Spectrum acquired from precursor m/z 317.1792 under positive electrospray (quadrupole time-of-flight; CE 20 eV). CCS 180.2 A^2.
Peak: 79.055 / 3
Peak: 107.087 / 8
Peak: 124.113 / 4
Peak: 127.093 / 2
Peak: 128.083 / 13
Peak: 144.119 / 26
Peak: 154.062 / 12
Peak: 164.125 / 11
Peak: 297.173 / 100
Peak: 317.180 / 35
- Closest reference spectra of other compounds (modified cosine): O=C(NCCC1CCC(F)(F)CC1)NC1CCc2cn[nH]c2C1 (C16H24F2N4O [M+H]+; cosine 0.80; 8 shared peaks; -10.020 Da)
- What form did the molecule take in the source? [M+H]+
- Exact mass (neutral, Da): 316.1711
- Neutral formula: C14H22F2N4O2
- Which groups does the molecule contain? methoxy; urea; pyrazole
- What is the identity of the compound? 1-[2-(4,4-difluorocyclohexyl)ethyl]-3-(3-methoxy-1-methyl-1H-pyrazol-4-yl)urea
- Translate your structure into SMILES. COc1nn(C)cc1NC(=O)NCCC1CCC(F)(F)CC1
